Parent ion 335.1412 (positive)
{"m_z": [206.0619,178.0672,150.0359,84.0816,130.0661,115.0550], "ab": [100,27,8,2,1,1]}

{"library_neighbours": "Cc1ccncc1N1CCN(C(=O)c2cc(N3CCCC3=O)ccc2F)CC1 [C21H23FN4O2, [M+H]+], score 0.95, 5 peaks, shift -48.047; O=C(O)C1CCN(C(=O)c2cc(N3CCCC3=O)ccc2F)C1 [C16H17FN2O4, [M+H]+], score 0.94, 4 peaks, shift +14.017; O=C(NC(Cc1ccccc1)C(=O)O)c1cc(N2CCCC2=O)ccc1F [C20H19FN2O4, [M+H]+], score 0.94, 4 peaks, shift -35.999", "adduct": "[M+H]+", "formula": "C17H19FN2O4", "precursor_ion": "C17H20FN2O4+", "fragments": "206.0619 C11H9FNO2+, 178.0672 C10H9FNO+, 150.0359 C8H5FNO+", "smiles": "O=C(O)C1CCCCN1C(=O)c1cc(N2CCCC2=O)ccc1F", "instrument": "Bruker timsTOF Pro 2", "collision_energy": "40 eV", "ccs": "174.5"}
